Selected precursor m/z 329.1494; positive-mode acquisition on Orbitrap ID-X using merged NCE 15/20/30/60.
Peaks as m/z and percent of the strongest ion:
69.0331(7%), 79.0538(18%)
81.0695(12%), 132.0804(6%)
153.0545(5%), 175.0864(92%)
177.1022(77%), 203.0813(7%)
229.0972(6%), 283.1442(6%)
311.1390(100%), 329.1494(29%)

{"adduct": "[M+H]+", "neutral_mass": "328.1423", "precursor_ion": "C18H21N2O4+", "neutral_losses": "H2O (water) to 311.1390", "formula": "C18H20N2O4", "smiles": "O=C(O)C1CC=CCC1C(=O)Nc1ccc(N2CCCC2=O)cc1"}
